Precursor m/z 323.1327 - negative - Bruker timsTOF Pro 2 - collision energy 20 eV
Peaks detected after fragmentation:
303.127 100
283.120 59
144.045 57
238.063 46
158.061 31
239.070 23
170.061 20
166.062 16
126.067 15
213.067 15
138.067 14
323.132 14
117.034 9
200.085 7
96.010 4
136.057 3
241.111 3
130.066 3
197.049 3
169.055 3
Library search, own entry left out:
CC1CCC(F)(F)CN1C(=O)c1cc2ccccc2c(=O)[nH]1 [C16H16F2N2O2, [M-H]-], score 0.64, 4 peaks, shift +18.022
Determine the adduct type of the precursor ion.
[M-H]-
Exact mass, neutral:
324.1398
Chemical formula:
C15H18F2N4O2
Key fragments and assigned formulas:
303.127 C15H16FN4O2-, 283.120 C15H15N4O2-, 239.070 C13H9N3O2-, 238.063 C13H8N3O2-, 170.061 C11H8NO-, 166.062 C7H8N3O2-, 158.061 C10H8NO-, 144.045 C9H6NO-
Number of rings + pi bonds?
8
Structural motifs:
amide; benzene ring
2D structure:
CN(C)c1noc(CCC(=O)NC(c2ccccc2)C(F)F)n1
